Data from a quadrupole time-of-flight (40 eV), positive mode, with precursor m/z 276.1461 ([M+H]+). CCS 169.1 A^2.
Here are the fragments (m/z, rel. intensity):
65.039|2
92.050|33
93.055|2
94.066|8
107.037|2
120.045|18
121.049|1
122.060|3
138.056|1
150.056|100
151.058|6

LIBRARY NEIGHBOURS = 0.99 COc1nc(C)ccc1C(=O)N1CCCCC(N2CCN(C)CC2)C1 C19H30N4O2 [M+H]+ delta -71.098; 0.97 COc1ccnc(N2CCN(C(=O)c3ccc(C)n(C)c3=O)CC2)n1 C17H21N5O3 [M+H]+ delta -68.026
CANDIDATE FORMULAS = C8H20F3N5S (-1.2 ppm), C13H17N5O2 (+2.2 ppm), C11H22N3O3P (-3.8 ppm), C12H22ClN3O2 (-4.5 ppm), C7H19F2N5O4 (-6.1 ppm); 11 CHNOPSFCl formulas within 10 ppm
FORMULA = C13H17N5O2
SMILES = c1cc(C(=O)NCc2n[nH]c(CC)n2)c(OC)nc1C
